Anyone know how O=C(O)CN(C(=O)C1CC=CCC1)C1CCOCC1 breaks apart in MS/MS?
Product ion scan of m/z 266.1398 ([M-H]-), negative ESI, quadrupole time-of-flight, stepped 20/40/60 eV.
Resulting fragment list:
- +++, above 30% of base peak: 158.0824 [C7H12NO3-] 222.1503 [C13H20NO2-] 266.1406 [C14H20NO4-]
- ++, 5-30%: 138.0923 [C8H12NO-] 142.0875 [C7H12NO2-] 192.1393 [C12H18NO-]
- +, below 5%: 109.0662 [C7H9O-] 141.0788 [C7H11NO2-] 174.1282 [C12H16N-]
Collision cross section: 167.0
